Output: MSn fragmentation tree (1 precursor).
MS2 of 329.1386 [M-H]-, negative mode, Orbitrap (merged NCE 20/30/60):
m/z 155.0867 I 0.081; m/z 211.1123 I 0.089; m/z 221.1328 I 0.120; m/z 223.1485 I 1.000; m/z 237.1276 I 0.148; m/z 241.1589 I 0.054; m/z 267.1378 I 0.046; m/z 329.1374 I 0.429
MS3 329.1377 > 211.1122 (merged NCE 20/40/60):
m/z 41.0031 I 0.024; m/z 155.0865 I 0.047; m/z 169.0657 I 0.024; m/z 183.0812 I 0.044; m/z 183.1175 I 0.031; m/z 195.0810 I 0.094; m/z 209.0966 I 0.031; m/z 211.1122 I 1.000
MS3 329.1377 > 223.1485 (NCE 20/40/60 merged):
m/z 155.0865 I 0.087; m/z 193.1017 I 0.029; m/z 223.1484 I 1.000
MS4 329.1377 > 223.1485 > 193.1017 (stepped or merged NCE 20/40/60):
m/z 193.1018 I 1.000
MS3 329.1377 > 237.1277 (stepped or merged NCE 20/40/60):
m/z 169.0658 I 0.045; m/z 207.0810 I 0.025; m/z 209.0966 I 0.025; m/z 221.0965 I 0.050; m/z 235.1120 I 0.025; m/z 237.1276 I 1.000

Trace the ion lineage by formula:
C19H21O5- -(C4H6O4)-> C15H15O-
C19H21O5- -(C2H2O5)-> C17H19- -(C2H6)-> C15H13-
C19H21O5- -(C2H4O4)-> C17H17O-
What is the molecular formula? C19H22O5
Biosynthetic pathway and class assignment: Terpenoids; Diterpenoids; Gibberellins
Compound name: Gibberellin A7
Connectivity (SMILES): C=C1CC23CC1CCC2C12C=CC(O)C(C)(C(=O)O1)C2C3C(=O)O
Occurs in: Fusarium fujikuroi, Pseudotsuga menziesii
